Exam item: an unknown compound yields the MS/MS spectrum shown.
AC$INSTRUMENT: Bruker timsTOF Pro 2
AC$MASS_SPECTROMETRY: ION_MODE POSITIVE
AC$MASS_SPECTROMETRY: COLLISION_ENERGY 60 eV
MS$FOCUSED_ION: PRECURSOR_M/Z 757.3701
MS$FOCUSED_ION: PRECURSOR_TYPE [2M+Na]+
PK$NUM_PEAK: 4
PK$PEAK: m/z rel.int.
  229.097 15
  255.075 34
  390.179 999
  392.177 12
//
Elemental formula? C21H25N3O3
Give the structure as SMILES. CC(CNC(=O)NCCCN1C(=O)COc2ccccc21)c1ccccc1
